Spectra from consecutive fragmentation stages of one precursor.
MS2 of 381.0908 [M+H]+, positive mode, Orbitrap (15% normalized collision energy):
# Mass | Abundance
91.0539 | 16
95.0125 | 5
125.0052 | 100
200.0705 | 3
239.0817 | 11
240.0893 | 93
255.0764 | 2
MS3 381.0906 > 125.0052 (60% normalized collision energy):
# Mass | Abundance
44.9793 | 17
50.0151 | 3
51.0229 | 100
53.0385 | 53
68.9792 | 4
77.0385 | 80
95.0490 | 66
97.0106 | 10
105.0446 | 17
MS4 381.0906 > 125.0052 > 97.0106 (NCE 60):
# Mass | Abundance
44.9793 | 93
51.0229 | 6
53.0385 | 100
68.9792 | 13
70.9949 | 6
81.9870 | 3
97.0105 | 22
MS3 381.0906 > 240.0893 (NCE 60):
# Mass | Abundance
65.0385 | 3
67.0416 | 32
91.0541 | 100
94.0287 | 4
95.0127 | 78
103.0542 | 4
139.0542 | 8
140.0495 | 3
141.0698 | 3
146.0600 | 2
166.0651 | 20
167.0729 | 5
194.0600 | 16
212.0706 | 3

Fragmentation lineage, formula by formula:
C20H17N2O4S+ -(C14H12N2O3)-> C6H5OS+ -(CO)-> C5H5S+
C20H17N2O4S+ -(C6H5O2S)-> C14H12N2O2+
{"formula": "C20H16N2O4S", "smiles": "O=S(=O)(c1ccccc1)c1nc(-c2ccco2)oc1NCc1ccccc1"}
